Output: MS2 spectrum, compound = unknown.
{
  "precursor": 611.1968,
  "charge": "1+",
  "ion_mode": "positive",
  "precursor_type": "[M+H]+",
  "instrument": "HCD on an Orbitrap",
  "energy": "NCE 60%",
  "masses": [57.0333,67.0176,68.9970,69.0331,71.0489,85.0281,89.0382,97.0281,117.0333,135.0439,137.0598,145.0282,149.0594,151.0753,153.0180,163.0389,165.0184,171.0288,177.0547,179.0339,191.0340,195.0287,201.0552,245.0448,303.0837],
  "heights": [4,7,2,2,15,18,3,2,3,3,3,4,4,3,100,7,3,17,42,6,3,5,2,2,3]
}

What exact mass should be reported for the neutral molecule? 610.1898. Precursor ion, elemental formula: C28H35O15+. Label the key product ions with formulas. 179.0339 C9H7O4+, 177.0547 C10H9O3+, 171.0288 C7H7O5+, 163.0389 C9H7O3+, 153.0180 C7H5O4+, 85.0281 C4H5O2+, 71.0489 C4H7O+, 67.0176 C4H3O+. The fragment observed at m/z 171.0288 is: C7H7O5+. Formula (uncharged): C28H34O15. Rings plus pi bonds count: 12. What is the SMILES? COc1ccc(C2CC(=O)c3c(O)cc(OC4OC(COC5OC(C)C(O)C(O)C5O)C(O)C(O)C4O)cc3O2)cc1O. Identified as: hesperidin. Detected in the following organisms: Citrus reticulata, Citrus deliciosa, Citrus unshiu and 55 more.
